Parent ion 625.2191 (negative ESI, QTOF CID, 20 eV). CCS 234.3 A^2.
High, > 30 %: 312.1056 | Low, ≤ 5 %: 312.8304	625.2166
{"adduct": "[2M-H]-", "formula": "C15H17F2NO4", "fragments": "312.1056 C15H16F2NO4-"}
